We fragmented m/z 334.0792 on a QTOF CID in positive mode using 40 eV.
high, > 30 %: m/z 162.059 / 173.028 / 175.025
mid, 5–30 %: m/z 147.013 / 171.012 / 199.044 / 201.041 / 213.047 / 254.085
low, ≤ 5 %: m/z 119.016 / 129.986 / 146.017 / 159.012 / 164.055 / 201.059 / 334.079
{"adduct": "[M+H]+", "candidate_formulas": "C13H14ClF6N (+0.1 ppm), C13H17ClFN3O2S (+1.6 ppm), C16H10F3N3O2 (-1.8 ppm), C13H11N5O6 (+3.0 ppm), C12H20N3O2PS2 (-4.6 ppm); 79 CHNOPSFCl formulas within 10 ppm", "formula": "C13H17ClFN3O2S", "fragments": "199.044 C9H9ClFN2+, 173.028 C7H7ClFN2+, 162.059 C6H12NO2S+", "groups": "sulfone, tertiary amine, pyridine, piperazine, aryl fluoride, aryl chloride", "smiles": "O=S1(=O)CCC(N2CCN(c3ncc(Cl)cc3F)CC2)C1"}
